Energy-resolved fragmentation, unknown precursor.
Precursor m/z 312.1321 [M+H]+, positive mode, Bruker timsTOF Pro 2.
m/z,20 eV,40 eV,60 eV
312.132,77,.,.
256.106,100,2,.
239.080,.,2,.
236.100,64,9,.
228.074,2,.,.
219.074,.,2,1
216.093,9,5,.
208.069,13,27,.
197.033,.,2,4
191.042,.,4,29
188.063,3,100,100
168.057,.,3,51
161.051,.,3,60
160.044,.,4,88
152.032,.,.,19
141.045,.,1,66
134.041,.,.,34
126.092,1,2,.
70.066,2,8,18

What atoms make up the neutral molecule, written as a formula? C15H16F3N3O. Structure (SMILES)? CCC(=O)N1CCC(Nc2ccc(C(F)(F)F)c(C#N)c2)C1.
